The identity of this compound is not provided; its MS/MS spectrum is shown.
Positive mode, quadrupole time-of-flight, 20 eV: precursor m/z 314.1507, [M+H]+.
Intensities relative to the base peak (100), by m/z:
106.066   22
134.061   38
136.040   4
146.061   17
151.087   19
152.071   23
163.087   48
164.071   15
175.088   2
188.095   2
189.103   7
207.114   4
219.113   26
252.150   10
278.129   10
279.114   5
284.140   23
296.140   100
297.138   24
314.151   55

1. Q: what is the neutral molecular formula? C17H19N3O3
2. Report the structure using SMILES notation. Cc1cnc(C(=O)NC2CCOC2c2ccc(=O)[nH]c2)cc1C
